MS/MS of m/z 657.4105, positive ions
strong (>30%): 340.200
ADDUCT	[2M+Na]+
FORMULA	C18H27N3O2
RDBE	7
INSTRUMENT	Bruker timsTOF Pro 2
COLLISION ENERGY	20/40/60 eV combined
CCS	244.8
